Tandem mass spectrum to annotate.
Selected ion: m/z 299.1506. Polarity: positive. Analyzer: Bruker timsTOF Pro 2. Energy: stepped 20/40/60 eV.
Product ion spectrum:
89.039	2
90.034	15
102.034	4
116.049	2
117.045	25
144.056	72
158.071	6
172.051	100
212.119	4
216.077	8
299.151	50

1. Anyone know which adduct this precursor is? [M+H]+
2. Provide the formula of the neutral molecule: C16H18N4O2
3. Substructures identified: amide; benzene ring; morpholine
4. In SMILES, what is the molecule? O=C(c1cccc(-c2ncn[nH]2)c1)N1CCOC2(CCC2)C1
